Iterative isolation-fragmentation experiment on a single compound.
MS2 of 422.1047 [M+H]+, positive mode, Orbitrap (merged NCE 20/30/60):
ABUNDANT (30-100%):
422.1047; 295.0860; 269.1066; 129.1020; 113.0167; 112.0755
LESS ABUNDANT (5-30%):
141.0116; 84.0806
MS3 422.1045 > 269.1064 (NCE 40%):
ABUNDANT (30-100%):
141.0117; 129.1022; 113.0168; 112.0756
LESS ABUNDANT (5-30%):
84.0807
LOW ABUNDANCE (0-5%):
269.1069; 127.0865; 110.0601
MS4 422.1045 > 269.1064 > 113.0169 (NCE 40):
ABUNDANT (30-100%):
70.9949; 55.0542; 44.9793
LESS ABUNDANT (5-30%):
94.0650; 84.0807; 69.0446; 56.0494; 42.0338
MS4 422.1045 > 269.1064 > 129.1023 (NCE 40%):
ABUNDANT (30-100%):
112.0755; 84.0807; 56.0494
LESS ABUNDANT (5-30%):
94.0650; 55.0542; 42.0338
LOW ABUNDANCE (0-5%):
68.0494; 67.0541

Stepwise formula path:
C18H21ClN5O3S+ -(C7H4ClNO)-> C11H17N4O2S+ -(C7H12N2O2)-> C4H5N2S+
C18H21ClN5O3S+ -(C7H4ClNO)-> C11H17N4O2S+ -(C5H4N2OS)-> C6H13N2O+
1. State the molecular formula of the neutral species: C18H20ClN5O3S
2. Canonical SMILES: NC(=O)C1CCN(C(=O)Cc2csc(NC(=O)Nc3ccc(Cl)cc3)n2)CC1
3. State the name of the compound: 1-[2-(2-{[(4-CHLOROPHENYL)CARBAMOYL]AMINO}-1,3-THIAZOL-4-YL)ACETYL]PIPERIDINE-4-CARBOXAMIDE
